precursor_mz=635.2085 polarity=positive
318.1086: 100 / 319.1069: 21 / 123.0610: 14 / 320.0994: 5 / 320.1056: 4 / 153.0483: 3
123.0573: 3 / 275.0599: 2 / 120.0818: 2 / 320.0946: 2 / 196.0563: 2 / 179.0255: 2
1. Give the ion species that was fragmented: [2M+H]+
2. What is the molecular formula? C16H16FN3OS
3. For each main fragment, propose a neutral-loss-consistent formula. 123.0610 C8H8F+
4. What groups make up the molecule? amide; benzene ring; thiophene; pyrazole; aryl fluoride
5. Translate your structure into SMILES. Cn1nc(C)c2cc(C(=O)NCc3ccc(C)c(F)c3)sc21
6. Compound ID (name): N-[(3-fluoro-4-methylphenyl)methyl]-1,3-dimethyl-1H-thieno[2,3-c]pyrazole-5-carboxamide
7. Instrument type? Bruker timsTOF Pro 2
8. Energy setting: 20/40/60 eV combined
